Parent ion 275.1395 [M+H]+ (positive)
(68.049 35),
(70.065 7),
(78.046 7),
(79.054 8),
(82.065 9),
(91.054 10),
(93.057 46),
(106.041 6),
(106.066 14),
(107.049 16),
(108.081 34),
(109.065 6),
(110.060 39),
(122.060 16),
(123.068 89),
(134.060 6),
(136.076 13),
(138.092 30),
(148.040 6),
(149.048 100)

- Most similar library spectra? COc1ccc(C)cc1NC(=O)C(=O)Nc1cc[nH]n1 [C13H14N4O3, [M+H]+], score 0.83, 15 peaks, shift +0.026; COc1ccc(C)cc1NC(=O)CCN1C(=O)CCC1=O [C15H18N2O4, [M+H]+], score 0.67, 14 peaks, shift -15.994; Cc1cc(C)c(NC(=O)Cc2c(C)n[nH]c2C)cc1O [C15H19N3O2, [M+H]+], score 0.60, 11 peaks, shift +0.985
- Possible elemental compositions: C10H21F3N2OS (-1.6 ppm), C15H18N2O3 (+1.8 ppm), C12H22ClF3O (+4.0 ppm), C8H15FN8O2 (+7.4 ppm); 18 CHNOPSFCl formulas within 10 ppm
- Deduce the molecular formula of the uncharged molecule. C15H18N2O3
- From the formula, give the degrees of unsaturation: 8
- Please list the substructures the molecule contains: amide; methoxy; benzene ring
- Compound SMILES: o1nc(C)c(CC(=O)Nc2cc(C)ccc2OC)c1C
- MS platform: Bruker timsTOF Pro 2
- Collision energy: 40 eV
- CCS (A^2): 170.9
